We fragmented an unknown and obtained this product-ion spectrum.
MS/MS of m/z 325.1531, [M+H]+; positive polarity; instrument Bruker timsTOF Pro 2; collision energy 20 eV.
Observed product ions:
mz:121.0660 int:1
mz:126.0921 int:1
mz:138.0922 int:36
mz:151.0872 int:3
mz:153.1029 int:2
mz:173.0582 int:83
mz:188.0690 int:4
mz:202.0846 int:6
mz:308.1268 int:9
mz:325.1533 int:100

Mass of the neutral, [M+H]+ basis: 325.1531 - 1.0073 = 324.1458 Da
Accurate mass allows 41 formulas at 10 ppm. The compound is C17H19F3N2O (+2.7 ppm, 8 rings plus double bonds).
Fragment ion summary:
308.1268 C17H17F3NO+, loss of ammonia (H3N)
202.0846 C10H11F3N+, loss of C7H9NO
188.0690 C9H9F3N+, loss of C8H11NO
173.0582 C9H8F3+, loss of C8H12N2O
151.0872 C8H11N2O+, loss of C9H9F3
138.0922 C8H12NO+, loss of C9H8F3N
Q: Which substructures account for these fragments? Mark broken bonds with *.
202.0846 *CNCc1ccc(C(F)(F)F)cc1C
188.0690 *NCc1ccc(C(F)(F)F)cc1C
173.0582 *Cc1ccc(C(F)(F)F)cc1C
151.0872 *NCc1noc2c1CCCC2
Structure: Cc1cc(C(F)(F)F)ccc1CNCc1noc2c1CCCC2 (C17H19F3N2O).
